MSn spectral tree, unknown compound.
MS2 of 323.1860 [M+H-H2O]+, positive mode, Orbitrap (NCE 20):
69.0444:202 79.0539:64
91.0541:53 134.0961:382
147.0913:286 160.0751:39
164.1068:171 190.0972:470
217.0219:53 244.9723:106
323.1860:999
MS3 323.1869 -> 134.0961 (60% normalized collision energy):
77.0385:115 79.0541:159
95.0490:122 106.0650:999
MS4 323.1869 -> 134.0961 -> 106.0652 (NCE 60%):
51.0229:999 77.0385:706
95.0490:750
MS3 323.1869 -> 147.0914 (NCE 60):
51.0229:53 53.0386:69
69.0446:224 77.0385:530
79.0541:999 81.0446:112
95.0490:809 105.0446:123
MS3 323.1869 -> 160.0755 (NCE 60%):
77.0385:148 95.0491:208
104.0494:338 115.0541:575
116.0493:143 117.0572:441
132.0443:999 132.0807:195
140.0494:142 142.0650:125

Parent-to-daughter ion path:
C19H23N4O+ -(C10H11N3O)-> C9H12N+ -(C2H4)-> C7H8N+
C19H23N4O+ -(C10H12N2O)-> C9H11N2+
C19H23N4O+ -(C9H13N3)-> C10H10NO+
- Best-fit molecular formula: C19H24N4O2
- Structure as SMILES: O=C(NC1CC(Cn2cccn2)CC1O)N1CCCc2ccccc21
